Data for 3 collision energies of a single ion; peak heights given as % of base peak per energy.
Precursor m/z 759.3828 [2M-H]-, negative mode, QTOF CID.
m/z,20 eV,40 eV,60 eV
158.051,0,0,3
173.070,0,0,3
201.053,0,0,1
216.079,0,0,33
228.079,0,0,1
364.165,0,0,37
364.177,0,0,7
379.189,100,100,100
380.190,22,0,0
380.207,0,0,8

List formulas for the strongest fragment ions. 379.189 C20H23N6O2-, 216.079 C11H10N3O2-. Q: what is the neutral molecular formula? C20H24N6O2. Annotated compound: 3-(4-ethyl-4H-1,2,4-triazol-3-yl)-1-[3-(4-methoxyphenyl)-1H-pyrazole-5-carbonyl]piperidine. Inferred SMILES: CCn1cnnc1C1CCCN(C(=O)c2cc(-c3ccc(OC)cc3)n[nH]2)C1.
